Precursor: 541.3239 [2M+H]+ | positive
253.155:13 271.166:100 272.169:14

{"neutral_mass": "270.1580", "formula": "C13H22N2O4", "precursor_ion": "C26H45N4O8+", "smiles": "CN1CC(NC(=O)CC(C)(C)CC(=O)O)CCC1=O", "instrument": "Bruker timsTOF Pro 2", "collision_energy": "20 eV", "ccs": "226.2"}
